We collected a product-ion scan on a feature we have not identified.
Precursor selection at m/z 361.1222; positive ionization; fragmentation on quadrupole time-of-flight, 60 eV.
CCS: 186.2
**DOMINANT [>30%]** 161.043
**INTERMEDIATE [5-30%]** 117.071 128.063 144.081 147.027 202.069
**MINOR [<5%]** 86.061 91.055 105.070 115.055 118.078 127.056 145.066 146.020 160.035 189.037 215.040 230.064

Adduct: [M+H]+
Fragments: 202.069 C12H12NS+, 91.055 C7H7+
Formula: C18H20N2O4S
Rdbe: 10
Smiles: c1cc(-c2nc(C)sc2CC(=O)N2CCOC(C(=O)O)C2)ccc1C
